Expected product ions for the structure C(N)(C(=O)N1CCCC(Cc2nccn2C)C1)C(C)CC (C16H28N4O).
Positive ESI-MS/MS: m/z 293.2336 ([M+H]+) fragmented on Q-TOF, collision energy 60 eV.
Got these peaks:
121.076  100% (C7H9N2+), 180.150  87% (C10H18N3+), 95.060  73% (C5H7N2+), 96.068  71% (C5H8N2+), 163.124  66% (C10H15N2+), 135.092  41% (C8H11N2+), 83.060  31% (C4H7N2+), 97.076  29% (C5H9N2+), 86.096  28% (C5H12N+), 133.077  23% (C8H9N2+), 109.076  21% (C6H9N2+), 151.123  20% (C9H15N2+), 84.080  16% (C5H10N+), 147.092  15% (C9H11N2+), 96.081  14% (C6H10N+), 134.084  13% (C8H10N2+), 69.070  13% (C5H9+), 107.061  11% (C6H7N2+), 137.108  11% (C8H13N2+), 149.107  9% (C9H13N2+)
CCS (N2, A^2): 171.6
